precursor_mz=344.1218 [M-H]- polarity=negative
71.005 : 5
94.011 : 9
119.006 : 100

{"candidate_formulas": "C18H17F2N3O2 (+0.6 ppm), C20H21ClFNO (-1.4 ppm), C14H29Cl2NO2S (-1.5 ppm); 66 CHNOPSFCl formulas within 10 ppm", "formula": "C18H17F2N3O2", "precursor_ion": "C18H16F2N3O2-", "fragments": "119.006 C3HF2N2O-, 71.005 C2FN2-", "smiles": "Cc1ccc2c(C(=O)NC(C)c3noc(C(F)F)n3)c(C)ccc2c1", "instrument": "Bruker timsTOF Pro 2", "collision_energy": "60 eV", "ccs": "184.8"}
